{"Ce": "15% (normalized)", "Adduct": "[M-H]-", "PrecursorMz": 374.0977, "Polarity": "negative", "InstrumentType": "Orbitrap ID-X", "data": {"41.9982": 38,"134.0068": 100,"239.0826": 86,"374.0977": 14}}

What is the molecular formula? C21H17N3O2S
Fragment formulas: 239.0826 C14H11N2O2-, 134.0068 C7H4NS-, 41.9982 CNO-
What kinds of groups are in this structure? amide, benzene ring, thiazole
Candidate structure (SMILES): O=C(NCCNC(=O)c1cccc2ccccc12)c1nc2ccccc2s1
